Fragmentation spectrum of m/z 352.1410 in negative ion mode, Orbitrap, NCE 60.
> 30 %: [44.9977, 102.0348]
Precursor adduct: [M+HCOO]-. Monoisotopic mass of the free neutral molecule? 307.1433. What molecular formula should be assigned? C17H17N5O. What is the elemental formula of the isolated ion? C18H18N5O3-. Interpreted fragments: 102.0348 C7H4N-. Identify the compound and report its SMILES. CC(NC(=O)Cn1nnc(-c2ccccc2)n1)c1ccccc1.
